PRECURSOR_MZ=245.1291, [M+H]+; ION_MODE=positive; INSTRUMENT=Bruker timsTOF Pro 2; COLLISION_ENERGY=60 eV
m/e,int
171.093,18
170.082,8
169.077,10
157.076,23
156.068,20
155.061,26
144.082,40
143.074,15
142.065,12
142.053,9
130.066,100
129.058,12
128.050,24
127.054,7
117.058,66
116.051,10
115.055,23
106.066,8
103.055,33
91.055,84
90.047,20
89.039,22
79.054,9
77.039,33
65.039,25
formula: C14H16N2O2
fragments: 155.061 C10H7N2+; 91.055 C7H7+; 77.039 C6H5+
smiles: CCCc1c(C(=O)O)cnn1-c1ccccc1C
name: 1-(2-methylphenyl)-5-propyl-1H-pyrazole-4-carboxylic acid
